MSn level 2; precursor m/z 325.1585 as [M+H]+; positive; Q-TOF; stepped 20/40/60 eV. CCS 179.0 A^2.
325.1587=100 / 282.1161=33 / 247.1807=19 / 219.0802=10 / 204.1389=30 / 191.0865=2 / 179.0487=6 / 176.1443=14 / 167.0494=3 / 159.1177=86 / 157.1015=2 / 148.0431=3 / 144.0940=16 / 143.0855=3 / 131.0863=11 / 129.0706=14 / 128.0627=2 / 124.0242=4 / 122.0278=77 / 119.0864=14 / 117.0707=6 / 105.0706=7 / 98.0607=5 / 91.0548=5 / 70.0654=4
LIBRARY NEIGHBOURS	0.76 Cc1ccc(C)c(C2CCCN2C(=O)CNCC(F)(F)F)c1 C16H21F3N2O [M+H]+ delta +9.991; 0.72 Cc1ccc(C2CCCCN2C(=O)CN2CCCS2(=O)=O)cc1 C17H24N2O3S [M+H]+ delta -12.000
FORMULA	C16H24N2O3S
PRECURSOR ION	C16H25N2O3S+
FRAGMENTS	282.1161 C14H20NO3S+, 247.1807 C15H23N2O+, 204.1389 C13H18NO+, 159.1177 C12H15+, 122.0278 C3H8NO2S+
RDBE	6
GROUPS	amide; sulfonamide; benzene ring; pyrrolidine
SMILES	Cc1ccc(C2CCN(C(=O)CN(C)S(C)(=O)=O)C2)c(C)c1
